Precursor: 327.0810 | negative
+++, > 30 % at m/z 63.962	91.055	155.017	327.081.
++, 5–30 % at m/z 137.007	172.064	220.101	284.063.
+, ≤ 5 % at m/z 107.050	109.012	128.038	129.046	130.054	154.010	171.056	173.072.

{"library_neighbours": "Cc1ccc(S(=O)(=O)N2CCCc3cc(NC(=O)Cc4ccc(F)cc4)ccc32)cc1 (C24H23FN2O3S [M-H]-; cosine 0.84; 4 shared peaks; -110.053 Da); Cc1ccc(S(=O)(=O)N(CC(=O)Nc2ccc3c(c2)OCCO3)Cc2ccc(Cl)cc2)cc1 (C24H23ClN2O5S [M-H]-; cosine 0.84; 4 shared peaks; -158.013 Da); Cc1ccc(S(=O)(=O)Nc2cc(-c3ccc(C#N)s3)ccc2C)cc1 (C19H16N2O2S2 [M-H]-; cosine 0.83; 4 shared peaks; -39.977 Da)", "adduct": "[M-H]-", "neutral_mass": "328.0882", "formula": "C17H16N2O3S", "precursor_ion": "C17H15N2O3S-", "fragments": "155.017 C7H7O2S-, 91.055 C7H7-, 63.962 O2S-", "groups": "aniline nitrogen, sulfonamide, benzene ring", "smiles": "Cc1ncc(-c2ccc(NS(=O)(=O)c3ccccc3C)cc2)o1", "instrument": "Orbitrap ID-X, MSn scans merged into one pseudo-MS2", "collision_energy": "stepped or merged NCE 20/40/45/60"}
